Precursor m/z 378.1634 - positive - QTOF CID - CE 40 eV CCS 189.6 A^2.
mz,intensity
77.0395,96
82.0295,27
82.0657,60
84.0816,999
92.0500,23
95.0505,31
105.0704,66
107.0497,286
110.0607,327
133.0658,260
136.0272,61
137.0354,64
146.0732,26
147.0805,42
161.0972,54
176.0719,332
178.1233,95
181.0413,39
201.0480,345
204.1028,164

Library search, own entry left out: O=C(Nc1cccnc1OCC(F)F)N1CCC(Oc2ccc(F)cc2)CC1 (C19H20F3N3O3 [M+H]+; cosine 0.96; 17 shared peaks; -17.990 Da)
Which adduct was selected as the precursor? [M+H]+
From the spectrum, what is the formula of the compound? C19H21F2N3O3
Which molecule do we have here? N-[2-(2,2-difluoroethoxy)pyridin-3-yl]-4-phenoxypiperidine-1-carboxamide
Propose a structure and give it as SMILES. O=C(Nc1cccnc1OCC(F)F)N1CCC(Oc2ccccc2)CC1
